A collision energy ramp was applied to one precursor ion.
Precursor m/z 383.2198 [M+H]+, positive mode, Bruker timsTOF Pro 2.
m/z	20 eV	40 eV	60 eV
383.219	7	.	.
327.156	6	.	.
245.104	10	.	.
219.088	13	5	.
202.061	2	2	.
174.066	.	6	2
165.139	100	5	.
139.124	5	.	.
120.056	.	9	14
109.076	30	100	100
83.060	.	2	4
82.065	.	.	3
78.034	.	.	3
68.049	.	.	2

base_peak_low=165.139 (C10H17N2+); base_peak_high=109.076 (C6H9N2+)
Q: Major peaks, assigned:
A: 245.104 C12H13N4O2+, 219.088 C10H11N4O2+, 165.139 C10H17N2+, 120.056 C6H6N3+, 109.076 C6H9N2+
Q: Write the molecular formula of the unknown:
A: C20H26N6O2
Q: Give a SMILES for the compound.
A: Cc1nn(C(C)(C)C)cc1C(C)NC(=O)CCc1nc(-c2ccccn2)no1
